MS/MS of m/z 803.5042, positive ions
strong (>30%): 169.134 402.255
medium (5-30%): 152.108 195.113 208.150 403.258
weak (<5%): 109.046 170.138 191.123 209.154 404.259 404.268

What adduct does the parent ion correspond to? [2M+H]+. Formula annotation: C23H32FN3O2. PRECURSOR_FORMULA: C46H65F2N6O4+. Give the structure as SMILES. O=C(NCC1(c2cccc(F)c2)CCCCC1)NC1CCN(C(=O)C2CC2)CC1. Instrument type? Bruker timsTOF Pro 2. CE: 20/40/60 eV combined. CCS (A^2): 283.6.
